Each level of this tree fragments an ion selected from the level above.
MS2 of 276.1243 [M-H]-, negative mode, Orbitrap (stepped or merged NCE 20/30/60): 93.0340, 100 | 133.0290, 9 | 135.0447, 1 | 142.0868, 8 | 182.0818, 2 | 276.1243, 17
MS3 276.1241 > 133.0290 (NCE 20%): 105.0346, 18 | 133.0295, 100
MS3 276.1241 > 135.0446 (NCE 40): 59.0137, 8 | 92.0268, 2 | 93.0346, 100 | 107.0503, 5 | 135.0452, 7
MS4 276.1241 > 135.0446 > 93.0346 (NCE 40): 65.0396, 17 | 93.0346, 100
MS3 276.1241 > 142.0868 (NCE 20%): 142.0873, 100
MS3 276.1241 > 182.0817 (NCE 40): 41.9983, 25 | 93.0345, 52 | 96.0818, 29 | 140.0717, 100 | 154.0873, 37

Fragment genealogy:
C15H18NO4- -(C7H13NO2)-> C8H5O2-
C15H18NO4- -(C7H11NO2)-> C8H7O2- -(C2H2O)-> C6H5O-
C15H18NO4- -(C8H6O2)-> C7H12NO2-
C15H18NO4- -(C6H6O)-> C9H12NO3-
- Which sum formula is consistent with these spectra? C15H19NO4
- Annotation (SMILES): CC1CCCN(C(=O)COc2ccccc2)C1C(=O)O
- Any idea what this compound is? 3-methyl-1-(2-phenoxyacetyl)piperidine-2-carboxylic acid
